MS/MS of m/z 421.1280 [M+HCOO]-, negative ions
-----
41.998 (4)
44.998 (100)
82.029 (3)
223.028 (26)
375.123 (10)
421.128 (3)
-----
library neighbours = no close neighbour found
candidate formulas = C13H26F2N2O4S2 (-1.1 ppm), C18H21ClN4O3 (-1.1 ppm), C11H20F4N6O2S (-1.8 ppm), C10H21N10O2PS (-2.5 ppm), C19H16F4N4 (-3.5 ppm); 64 CHNOPSFCl formulas within 5 ppm
formula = C18H21ClN4O3
fragments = 375.123 C18H20ClN4O3-; 223.028 C10H8ClN2O2-; 41.998 CNO-
diagnostic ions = 41.998 = cyanate
smiles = C(=O)(NCC(=O)N1CCCC1c1cc(C)on1)NCc1ccc(Cl)cc1
instrument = Orbitrap ID-X
collision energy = stepped or merged NCE 15/20/60
